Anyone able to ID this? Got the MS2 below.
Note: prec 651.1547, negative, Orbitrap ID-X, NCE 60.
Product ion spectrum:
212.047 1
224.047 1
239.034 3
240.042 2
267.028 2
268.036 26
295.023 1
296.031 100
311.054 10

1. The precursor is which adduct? [M+HCOO]-
2. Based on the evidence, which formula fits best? C28H30O15
3. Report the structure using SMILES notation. COc1cc2c(=O)c(-c3ccc4c(c3)OCO4)coc2cc1OC1OC(COC2OCC(O)(CO)C2O)C(O)C(O)C1O
